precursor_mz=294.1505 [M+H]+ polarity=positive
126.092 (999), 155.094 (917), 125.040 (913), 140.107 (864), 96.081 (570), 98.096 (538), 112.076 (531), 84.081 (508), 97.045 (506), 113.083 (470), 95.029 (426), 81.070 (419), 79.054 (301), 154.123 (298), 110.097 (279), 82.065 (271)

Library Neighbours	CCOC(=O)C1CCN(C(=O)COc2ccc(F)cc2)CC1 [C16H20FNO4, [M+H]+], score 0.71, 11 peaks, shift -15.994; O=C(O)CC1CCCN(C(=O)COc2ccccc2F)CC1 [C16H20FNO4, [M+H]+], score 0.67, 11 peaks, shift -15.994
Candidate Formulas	C16H20FNO3 (+1.7 ppm), C11H21ClFN5O (+4.6 ppm), C9H23N7S2 (-8.2 ppm), C13H24FNO3S (-9.8 ppm); 18 CHNOPSFCl formulas within 10 ppm
Formula	C16H20FNO3
Fragments	155.094 C8H13NO2+, 140.107 C8H14NO+, 126.092 C7H12NO+, 125.040 C7H6FO+, 112.076 C6H10NO+, 98.096 C6H12N+, 96.081 C6H10N+, 84.081 C5H10N+
Diagnostic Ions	84.081 = tetrahydropyridinium (piperidine type)
Smiles	c1cc(OCC(=O)N2CCCC3(CCOC3)C2)ccc1F
Instrument	Bruker timsTOF Pro 2
Collision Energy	40 eV
Ccs	170.5
